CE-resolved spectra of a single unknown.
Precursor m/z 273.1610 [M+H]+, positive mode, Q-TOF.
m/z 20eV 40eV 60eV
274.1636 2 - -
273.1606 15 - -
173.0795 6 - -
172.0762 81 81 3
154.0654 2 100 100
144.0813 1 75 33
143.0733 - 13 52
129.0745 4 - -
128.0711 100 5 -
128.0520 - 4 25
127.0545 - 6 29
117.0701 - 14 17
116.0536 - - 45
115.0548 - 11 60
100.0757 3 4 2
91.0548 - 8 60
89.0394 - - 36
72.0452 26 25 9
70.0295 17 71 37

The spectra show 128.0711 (C6H10NO2+) as the strongest signal at low energy, with 154.0654 (C11H8N+) taking its place at high energy.
formula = C16H20N2O2
smiles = CCn1c(C(=O)N2CCOCC2C)cc2ccccc21
